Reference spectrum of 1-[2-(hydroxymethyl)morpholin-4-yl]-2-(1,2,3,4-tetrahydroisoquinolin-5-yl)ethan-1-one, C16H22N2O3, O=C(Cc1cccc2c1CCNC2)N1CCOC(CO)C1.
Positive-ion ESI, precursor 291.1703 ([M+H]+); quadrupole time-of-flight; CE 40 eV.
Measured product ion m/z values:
86.0605: 3 <C4H8NO+> | 91.0549: 3 <C7H7+> | 100.0763: 9 <C5H10NO+> | 115.0548: 5 <C9H7+> | 116.0708: 7 <C5H10NO2+> | 117.0703: 34 <C9H9+> | 118.0866: 25 <C5H12NO2+> | 127.0550: 6 <C10H7+> | 128.0624: 17 <C10H8+> | 129.0703: 100 <C10H9+> | 131.0734: 8 <C9H9N+> | 131.0862: 9 <C10H11+> | 146.0969: 23 <C10H12N+> | 157.0655: 6 <C11H9O+> | 174.0920: 8 <C11H12NO+>
Collision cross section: 161.8
